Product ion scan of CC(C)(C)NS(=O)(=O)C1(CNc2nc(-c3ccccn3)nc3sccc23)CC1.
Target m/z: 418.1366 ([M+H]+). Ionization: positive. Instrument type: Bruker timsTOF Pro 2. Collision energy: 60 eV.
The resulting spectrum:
strong (>30%): 212.028 229.055 241.055 281.086
medium (5-30%): 78.034 105.045 124.010 214.032 228.047 252.056 254.073 264.060 265.062 266.064 267.070 362.074
